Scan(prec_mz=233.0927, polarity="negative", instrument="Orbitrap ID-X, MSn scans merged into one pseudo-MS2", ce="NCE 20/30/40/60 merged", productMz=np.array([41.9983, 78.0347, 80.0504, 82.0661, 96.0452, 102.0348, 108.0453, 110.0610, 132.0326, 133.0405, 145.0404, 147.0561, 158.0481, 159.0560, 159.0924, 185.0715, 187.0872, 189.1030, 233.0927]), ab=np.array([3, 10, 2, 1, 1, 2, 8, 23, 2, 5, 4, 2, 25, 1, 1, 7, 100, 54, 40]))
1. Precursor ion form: [M-H]-
2. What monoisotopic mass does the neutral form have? 234.1004
3. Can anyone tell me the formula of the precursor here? C12H13N2O3-
4. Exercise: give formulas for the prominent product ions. 189.1030 C11H13N2O-; 187.0872 C11H11N2O-; 158.0481 C9H6N2O-
5. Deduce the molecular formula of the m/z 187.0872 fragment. C11H11N2O-
6. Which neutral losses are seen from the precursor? CO2 (carbon dioxide) to 189.1030, CH2O2 (formic acid (or H2O + CO)) to 187.0872
7. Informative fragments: 41.9983 = cyanate
8. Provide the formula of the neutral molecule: C12H14N2O3
9. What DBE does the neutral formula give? 7
10. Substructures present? carboxylic acid; amide; pyridine; piperidine
11. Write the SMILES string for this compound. O=C(O)C1CCCCN1C(=O)c1cccnc1
